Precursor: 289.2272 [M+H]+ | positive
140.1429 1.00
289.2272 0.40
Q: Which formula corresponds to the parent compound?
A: C18H28N2O
Q: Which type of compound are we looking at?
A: Carboxylic acids and derivatives / Amino acids, peptides, and analogues
Q: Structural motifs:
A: amide; tertiary amine; benzene ring; piperidine
Q: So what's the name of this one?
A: Levobupivacaine
Q: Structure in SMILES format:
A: CCCCN1CCCCC1C(=O)Nc1c(C)cccc1C
Q: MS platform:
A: Orbitrap ID-X
Q: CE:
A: 20% (normalized)
